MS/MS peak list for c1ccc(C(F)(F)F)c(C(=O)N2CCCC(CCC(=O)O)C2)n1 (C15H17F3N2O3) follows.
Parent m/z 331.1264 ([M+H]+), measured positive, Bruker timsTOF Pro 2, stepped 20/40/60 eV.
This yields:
126.015:8[C6H2F2N+] 146.022:100[C6H3F3N+] 174.017:32[C7H3F3NO+] 269.090:19[C13H12F3N2O+] 313.116:51[C15H16F3N2O2+] 331.127:7[C15H18F3N2O3+]
